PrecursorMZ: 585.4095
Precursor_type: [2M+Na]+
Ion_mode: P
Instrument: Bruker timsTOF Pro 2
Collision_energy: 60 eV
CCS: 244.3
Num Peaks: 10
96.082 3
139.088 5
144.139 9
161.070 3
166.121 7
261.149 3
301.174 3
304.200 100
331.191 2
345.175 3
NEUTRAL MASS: 281.2103
FORMULA: C15H27N3O2
PRECURSOR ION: C30H54N6NaO4+
FRAGMENTS: 304.200 C15H27N3NaO2+; 166.121 C8H17NNaO+; 161.070 C7H10N2NaO+; 144.139 C8H18NO+; 139.088 C7H11N2O+
SMILES: COCCC1CCN(C(=O)NC2CC3(C2)CC3N)CC1
NAME: N-{1-aminospiro[2.3]hexan-5-yl}-4-(2-methoxyethyl)piperidine-1-carboxamide
